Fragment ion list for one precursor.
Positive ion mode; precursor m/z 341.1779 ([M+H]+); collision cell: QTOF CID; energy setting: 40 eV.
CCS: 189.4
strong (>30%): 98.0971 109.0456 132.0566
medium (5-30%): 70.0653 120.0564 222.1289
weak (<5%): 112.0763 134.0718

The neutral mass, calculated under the [M+H]+ assumption, is 341.1779 - 1.0073 = 340.1706 Da.
Accurate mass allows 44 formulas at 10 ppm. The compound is C19H21FN4O (+2.0 ppm, 11 rings plus double bonds).
Fragment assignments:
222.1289 C13H17FNO+, loss of C6H5N3
134.0718 C7H8N3+, loss of C12H14FNO
109.0456 C7H6F+, loss of C12H16N4O; fluorobenzyl
98.0971 C6H12N+, loss of C13H10FN3O
70.0653 C4H8N+, loss of C15H14FN3O
Here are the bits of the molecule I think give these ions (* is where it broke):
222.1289 *CN1CCC(OCc2ccc(F)cc2)CC1
134.0718 *Cc1cnc2cnccn12
109.0456 *Cc1ccc(F)cc1
98.0971 *CN1CCC(*)CC1
Verdict: Fc1ccc(COC2CCN(Cc3cnc4cnccn34)CC2)cc1 (formula C19H21FN4O).
